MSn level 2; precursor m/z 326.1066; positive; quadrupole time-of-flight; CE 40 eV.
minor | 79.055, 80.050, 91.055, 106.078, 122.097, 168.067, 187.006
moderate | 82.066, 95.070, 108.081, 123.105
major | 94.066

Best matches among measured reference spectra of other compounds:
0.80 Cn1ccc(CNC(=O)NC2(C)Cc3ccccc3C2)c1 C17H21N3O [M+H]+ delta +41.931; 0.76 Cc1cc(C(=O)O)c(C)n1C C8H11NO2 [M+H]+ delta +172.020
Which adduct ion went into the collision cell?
[M+H]+
Computed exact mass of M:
325.0984
Provide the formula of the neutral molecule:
C15H19NO5S
Any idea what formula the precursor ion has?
C15H20NO5S+
Which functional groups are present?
ester, methoxy, sulfonamide, furan
Proposed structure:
COC(=O)c1cc(S(=O)(=O)NC2C3C4CCC(C4)C23)c(C)o1
Compound:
methyl 5-methyl-4-({tricyclo[3.2.1.0,2,4]octan-3-yl}sulfamoyl)furan-2-carboxylate
